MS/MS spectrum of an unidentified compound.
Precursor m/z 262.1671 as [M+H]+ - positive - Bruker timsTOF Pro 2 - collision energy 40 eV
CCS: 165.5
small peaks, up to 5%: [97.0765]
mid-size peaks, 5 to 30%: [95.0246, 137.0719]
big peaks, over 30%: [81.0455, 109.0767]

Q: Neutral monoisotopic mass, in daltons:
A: 261.1590
Q: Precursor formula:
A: C13H20N5O+
Q: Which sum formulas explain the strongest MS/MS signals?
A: 137.0719 C7H9N2O+; 109.0767 C6H9N2+; 95.0246 C4H3N2O+; 81.0455 C4H5N2+
Q: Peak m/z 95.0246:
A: C4H3N2O+
Q: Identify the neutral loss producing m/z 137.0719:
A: C6H11N3
Q: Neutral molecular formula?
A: C13H19N5O
Q: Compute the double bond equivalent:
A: 7
Q: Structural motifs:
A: amide; imidazole; pyrazole
Q: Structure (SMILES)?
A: C(C)(C)n1ccc(C(=O)NCc2nccn2CC)n1
